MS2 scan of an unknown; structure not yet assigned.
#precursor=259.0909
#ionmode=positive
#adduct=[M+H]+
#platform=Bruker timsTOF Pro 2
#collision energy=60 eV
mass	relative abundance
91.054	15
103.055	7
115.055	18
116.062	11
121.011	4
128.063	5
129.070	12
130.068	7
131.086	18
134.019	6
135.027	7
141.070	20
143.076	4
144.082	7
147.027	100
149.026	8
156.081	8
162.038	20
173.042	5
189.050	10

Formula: C14H14N2OS
Smiles: c1cc(-c2csc(NC(C)=O)n2)cc2c1CCC2
